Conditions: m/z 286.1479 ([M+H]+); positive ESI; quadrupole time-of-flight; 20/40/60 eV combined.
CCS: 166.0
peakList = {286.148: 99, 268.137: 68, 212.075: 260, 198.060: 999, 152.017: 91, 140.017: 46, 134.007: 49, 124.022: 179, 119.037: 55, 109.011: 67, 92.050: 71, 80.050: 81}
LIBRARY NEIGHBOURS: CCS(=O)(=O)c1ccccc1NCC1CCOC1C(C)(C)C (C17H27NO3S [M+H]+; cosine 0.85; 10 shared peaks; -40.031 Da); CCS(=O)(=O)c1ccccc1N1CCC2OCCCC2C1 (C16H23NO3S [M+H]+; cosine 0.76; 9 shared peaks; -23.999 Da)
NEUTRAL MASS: 285.1399
FORMULA: C14H23NO3S
SMILES: CCS(=O)(=O)c1ccccc1NCC(O)C(C)(C)C
